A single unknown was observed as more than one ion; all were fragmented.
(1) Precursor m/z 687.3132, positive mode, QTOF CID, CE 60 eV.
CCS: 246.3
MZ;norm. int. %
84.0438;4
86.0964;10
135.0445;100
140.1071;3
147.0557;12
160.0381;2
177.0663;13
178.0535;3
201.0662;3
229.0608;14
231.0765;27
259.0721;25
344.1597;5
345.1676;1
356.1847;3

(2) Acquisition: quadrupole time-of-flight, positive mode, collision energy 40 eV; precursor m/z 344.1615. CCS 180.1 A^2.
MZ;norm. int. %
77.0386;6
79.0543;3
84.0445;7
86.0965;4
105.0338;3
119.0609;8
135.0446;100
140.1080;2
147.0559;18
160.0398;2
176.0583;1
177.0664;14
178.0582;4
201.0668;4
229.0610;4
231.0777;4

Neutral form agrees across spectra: 343.1530 from 687.3132 as [2M+H]+, 343.1542 from 344.1615 as [M+H]+.
{"formula": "C18H21N3O4", "fragments": "from the [M+H]+ precursor, 177.0664 C9H9N2O2+; 147.0559 C8H7N2O+; 135.0446 C8H7O2+; 84.0445 C4H6NO+; 77.0386 C6H5+", "smiles": "CC(C)CN1CC(c2nc(Cc3ccc4c(c3)OCO4)no2)CC1=O", "name": "4-{3-[(1,3-dioxaindan-5-yl)methyl]-1,2,4-oxadiazol-5-yl}-1-(2-methylpropyl)pyrrolidin-2-one"}
